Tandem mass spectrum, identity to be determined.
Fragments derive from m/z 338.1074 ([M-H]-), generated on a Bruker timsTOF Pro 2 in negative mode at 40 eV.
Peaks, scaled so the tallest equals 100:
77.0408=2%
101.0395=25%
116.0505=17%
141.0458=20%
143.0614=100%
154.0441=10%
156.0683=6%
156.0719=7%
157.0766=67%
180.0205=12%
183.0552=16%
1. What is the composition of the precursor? C19H17ClN3O-
2. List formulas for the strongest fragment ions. 157.0766 C10H9N2-, 143.0614 C9H7N2-, 141.0458 C9H5N2-, 116.0505 C8H6N-, 101.0395 C8H5-
3. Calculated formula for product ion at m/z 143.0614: C9H7N2-
4. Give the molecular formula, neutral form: C19H18ClN3O
5. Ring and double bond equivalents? 12
6. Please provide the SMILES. Cc1cc(C)c(NC(=O)Cn2cc(-c3ccccc3)cn2)c(Cl)c1
